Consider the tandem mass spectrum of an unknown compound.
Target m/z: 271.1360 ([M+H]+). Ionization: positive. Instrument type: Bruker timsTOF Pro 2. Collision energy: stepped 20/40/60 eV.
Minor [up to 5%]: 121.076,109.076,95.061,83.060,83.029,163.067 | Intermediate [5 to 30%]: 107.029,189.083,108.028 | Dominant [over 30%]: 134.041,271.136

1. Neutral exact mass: 270.1281
2. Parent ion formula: C15H16FN4+
3. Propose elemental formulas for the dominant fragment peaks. 189.083 C11H10FN2+; 134.041 C8H5FN+; 121.076 C7H9N2+; 109.076 C6H9N2+; 107.029 C7H4F+
4. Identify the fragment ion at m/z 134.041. C8H5FN+
5. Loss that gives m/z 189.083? C4H6N2
6. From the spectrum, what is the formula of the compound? C15H15FN4
7. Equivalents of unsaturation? 10
8. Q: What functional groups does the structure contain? tertiary amine; nitrile; benzene ring; pyrazole; aryl fluoride
9. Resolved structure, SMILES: Cc1cnn(C2CN(Cc3ccc(C#N)cc3F)C2)c1
